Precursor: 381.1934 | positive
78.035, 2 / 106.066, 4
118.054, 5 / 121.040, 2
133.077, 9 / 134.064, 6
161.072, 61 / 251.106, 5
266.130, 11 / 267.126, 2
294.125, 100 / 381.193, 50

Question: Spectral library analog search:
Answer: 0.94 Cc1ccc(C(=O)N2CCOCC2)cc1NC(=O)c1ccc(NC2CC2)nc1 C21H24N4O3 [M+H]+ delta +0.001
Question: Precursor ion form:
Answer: [M+H]+
Question: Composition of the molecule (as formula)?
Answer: C21H24N4O3
Question: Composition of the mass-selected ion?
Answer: C21H25N4O3+
Question: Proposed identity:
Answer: 6-(cyclopropylamino)-N-[4-methyl-3-(morpholine-4-carbonyl)phenyl]pyridine-3-carboxamide
Question: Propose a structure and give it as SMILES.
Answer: Cc1ccc(NC(=O)c2ccc(NC3CC3)nc2)cc1C(=O)N1CCOCC1
Question: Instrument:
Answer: Bruker timsTOF Pro 2
Question: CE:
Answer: stepped 20/40/60 eV
